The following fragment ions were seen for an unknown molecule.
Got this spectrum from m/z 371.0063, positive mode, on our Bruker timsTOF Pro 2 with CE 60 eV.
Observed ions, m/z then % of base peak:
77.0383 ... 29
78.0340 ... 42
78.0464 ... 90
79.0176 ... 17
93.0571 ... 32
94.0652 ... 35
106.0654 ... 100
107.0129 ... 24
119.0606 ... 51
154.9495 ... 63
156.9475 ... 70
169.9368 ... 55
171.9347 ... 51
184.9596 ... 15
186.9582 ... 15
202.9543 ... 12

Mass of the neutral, [M+H]+ basis: 371.0063 - 1.0073 = 369.9990 Da
Allowing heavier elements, C14H15BrN2O3S fits at +0.9 ppm (RDBE 8).
Fragment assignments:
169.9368 C6H3BrO+, loss of C8H13N2O2S
154.9495 C6H4Br+, loss of C8H12N2O3S
119.0606 C7H7N2+, loss of C7H9BrO3S
106.0654 C7H8N+, loss of C7H8BrNO3S
94.0652 C6H8N+, loss of C8H8BrNO3S
78.0464 C6H6+, loss of C8H10BrN2O3S
78.0340 C5H4N+, loss of C9H12BrNO3S
Fragmentation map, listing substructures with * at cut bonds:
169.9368 *Oc1ccc(*)cc1Br
154.9495 *c1ccc(*)c(Br)c1
119.0606 *NCCc1ccccn1
106.0654 *CCc1ccccn1
It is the C14H15BrN2O3S compound drawn as COc1ccc(S(=O)(=O)NCCc2ccccn2)cc1Br.
